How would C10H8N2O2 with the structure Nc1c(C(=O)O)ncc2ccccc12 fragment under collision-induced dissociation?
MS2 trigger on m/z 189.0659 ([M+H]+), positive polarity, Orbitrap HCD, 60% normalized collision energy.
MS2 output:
s [30-100%]: [116.050]
m [5-30%]: [89.039, 134.060, 143.061]
w [0-5%]: [142.053, 161.071]
